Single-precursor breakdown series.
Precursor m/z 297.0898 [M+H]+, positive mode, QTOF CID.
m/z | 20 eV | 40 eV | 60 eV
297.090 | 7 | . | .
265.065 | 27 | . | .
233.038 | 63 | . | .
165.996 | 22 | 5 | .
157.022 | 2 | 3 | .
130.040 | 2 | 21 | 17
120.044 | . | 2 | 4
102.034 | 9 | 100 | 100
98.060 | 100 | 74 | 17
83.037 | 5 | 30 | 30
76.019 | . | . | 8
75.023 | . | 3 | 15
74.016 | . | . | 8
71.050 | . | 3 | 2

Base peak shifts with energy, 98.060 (C5H8NO+) first, then 102.034 (C7H4N+) at the top of the ramp.
{"formula": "C13H16N2O4S", "smiles": "COC1CN(S(=O)(=O)c2ccc(C#N)cc2)CC1OC"}
